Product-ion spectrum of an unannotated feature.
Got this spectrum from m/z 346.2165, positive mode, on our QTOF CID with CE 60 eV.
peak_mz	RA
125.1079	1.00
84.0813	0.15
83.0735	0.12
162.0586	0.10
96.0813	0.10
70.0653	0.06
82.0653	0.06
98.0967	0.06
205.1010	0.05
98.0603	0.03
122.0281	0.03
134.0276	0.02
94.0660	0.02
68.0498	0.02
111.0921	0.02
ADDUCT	[M+H]+
NEUTRAL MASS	345.2086
PRECURSOR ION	C16H32N3O3S+
FRAGMENTS	162.0586 C6H12NO2S+, 125.1079 C7H13N2+, 98.0967 C6H12N+, 96.0813 C6H10N+, 84.0813 C5H10N+, 83.0735 C5H9N+, 82.0653 C5H8N+, 70.0653 C4H8N+
DIAGNOSTIC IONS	84.0813 = tetrahydropyridinium (piperidine type)
FORMULA	C16H31N3O3S
RDBE	3
GROUPS	amide; tertiary amine; sulfonamide; piperidine
SMILES	CN(C1CCN(CCC(=O)NC2CCCCC2)CC1)S(C)(=O)=O
NAME	N-cyclohexyl-3-[4-(N-methylmethanesulfonamido)piperidin-1-yl]propanamide
